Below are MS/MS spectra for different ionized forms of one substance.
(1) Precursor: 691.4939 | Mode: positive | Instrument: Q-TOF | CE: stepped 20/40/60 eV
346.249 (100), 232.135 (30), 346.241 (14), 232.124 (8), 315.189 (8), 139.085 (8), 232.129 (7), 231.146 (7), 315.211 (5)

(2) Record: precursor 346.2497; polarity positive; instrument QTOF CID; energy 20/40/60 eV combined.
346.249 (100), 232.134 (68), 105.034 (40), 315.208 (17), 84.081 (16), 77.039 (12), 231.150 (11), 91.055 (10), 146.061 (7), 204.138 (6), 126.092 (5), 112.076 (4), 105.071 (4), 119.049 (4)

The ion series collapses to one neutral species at 345.2433 from 691.4939 as [2M+H]+; 345.2424 from 346.2497 as [M+H]+.
Elemental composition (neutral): C20H31N3O2. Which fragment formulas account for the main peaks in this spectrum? from the [2M+H]+ precursor, 346.249 C20H32N3O2+, 232.135 C14H18NO2+, 139.085 C7H11N2O+. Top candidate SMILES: CNC1CCCN(C(=O)c2ccc(CN3CC(C)OC(C)C3)cc2)C1.
